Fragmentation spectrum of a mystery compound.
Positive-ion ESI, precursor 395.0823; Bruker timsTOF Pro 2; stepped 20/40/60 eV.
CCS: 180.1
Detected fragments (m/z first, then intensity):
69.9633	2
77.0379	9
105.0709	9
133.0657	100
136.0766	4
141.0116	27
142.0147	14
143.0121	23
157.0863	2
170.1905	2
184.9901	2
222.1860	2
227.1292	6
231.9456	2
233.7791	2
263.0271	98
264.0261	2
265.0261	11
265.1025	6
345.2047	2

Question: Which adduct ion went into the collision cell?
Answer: [M+H]+
Question: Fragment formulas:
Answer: 136.0766 C8H10NO+, 133.0657 C9H9O+, 105.0709 C8H9+, 77.0379 C6H5+
Question: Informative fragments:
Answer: 77.0379 = phenyl
Question: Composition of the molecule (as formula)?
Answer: C18H19ClN2O4S
Question: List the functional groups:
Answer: sulfone, urea, benzene ring, aryl chloride
Question: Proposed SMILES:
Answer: CC1Oc2ccccc2C1NC(=O)NCc1ccc(S(C)(=O)=O)c(Cl)c1
